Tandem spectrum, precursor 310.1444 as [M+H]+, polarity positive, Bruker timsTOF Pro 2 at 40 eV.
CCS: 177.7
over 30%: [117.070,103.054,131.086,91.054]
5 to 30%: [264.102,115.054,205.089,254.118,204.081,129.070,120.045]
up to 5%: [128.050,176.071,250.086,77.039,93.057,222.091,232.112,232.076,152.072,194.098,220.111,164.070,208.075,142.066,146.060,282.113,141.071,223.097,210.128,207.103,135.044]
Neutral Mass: 309.1365
Precursor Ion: C19H20NO3+
Fragments: 264.102 C17H14NO2+; 131.086 C10H11+; 117.070 C9H9+; 103.054 C8H7+; 91.054 C7H7+
Formula: C19H19NO3
Rdbe: 11
Groups: ester; amide; methoxy; benzene ring
Smiles: COC(=O)c1ccc(NC(=O)C2(c3ccccc3)CCC2)cc1
Name: methyl 4-(1-phenylcyclobutaneamido)benzoate
